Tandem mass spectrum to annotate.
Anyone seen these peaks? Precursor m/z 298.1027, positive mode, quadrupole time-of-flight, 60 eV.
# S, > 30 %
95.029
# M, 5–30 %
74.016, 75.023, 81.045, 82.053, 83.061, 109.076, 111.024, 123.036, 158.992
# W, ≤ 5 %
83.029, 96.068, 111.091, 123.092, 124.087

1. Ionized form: [M+H]+
2. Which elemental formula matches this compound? C13H16FN3O2S
3. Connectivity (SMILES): c1cn(CCCNS(=O)(=O)c2ccccc2F)c(C)n1
4. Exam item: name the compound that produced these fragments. 2-fluoro-N-[3-(2-methyl-1H-imidazol-1-yl)propyl]benzene-1-sulfonamide
